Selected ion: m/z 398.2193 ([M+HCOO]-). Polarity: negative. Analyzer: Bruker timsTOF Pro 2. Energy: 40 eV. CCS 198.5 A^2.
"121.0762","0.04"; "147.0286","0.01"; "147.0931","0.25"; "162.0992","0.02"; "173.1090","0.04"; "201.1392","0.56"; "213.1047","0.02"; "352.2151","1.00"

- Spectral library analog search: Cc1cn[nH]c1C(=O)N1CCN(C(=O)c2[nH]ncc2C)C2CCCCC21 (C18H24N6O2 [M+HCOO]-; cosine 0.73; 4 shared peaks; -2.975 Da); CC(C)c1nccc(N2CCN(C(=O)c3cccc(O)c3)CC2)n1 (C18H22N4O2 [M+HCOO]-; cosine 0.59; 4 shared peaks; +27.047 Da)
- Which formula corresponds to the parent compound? C20H27N5O
- For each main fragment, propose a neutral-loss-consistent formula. 352.2151 C20H26N5O-, 201.1392 C13H17N2-, 173.1090 C11H13N2-, 147.0931 C9H11N2-, 121.0762 C7H9N2-
- Candidate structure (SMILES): Cc1nn(C)cc1CNC(=O)C1C2CCC1(c1ccnn1C1CCC1)C2
- Any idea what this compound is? 1-(1-cyclobutyl-1H-pyrazol-5-yl)-N-[(1,3-dimethyl-1H-pyrazol-4-yl)methyl]bicyclo[2.1.1]hexane-5-carboxamide
